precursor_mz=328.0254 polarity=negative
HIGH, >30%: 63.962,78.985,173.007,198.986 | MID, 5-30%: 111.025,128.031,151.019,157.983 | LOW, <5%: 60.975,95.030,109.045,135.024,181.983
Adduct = [M-H]-
Formula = C14H10F3NO3S
Precursor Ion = C14H9F3NO3S-
Smiles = O=C(CS(=O)(=O)c1ccc(F)cc1)Nc1ccc(F)cc1F
Instrument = Orbitrap ID-X
Collision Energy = NCE 60
